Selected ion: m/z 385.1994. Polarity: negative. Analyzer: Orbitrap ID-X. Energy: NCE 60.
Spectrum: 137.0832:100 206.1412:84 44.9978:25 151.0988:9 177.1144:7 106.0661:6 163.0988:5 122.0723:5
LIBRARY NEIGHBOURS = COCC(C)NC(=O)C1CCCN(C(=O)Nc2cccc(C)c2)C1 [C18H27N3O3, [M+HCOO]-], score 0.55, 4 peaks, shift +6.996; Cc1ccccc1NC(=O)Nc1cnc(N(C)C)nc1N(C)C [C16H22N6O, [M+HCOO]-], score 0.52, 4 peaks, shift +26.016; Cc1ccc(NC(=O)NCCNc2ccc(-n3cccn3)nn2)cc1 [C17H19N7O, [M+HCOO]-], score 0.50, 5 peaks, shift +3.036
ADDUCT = [M+HCOO]-
FORMULA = C18H24N6O
PRECURSOR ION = C19H25N6O3-
SMILES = Cc1cccc(NC(=O)N2CCN(c3cnnc(N(C)C)c3)CC2)c1
